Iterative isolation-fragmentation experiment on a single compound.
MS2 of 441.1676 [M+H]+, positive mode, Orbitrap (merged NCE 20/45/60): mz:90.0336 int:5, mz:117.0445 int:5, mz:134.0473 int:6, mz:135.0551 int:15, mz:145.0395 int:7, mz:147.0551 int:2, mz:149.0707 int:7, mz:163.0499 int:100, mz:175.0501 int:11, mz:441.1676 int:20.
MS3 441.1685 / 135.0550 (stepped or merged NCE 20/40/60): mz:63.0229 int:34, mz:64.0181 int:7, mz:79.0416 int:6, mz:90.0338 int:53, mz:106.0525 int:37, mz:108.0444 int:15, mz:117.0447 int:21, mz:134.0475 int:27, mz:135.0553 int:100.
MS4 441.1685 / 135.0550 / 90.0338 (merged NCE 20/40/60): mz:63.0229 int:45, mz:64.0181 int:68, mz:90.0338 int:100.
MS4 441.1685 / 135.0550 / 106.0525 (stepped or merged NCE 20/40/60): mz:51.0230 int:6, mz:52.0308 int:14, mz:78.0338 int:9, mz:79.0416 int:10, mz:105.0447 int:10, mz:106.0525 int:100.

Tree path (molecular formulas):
C24H21N6O3+, minus C17H14N4O2 gives C7H7N2O+, minus CH3NO gives C6H4N+
C24H21N6O3+, minus C17H14N4O2 gives C7H7N2O+, minus CHO gives C6H6N2+
{"formula": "C24H20N6O3", "smiles": "COc1ccn2c(C(=O)Nc3ccc(NC(=O)c4cc5ccccn5n4)cc3C)cnc2c1"}
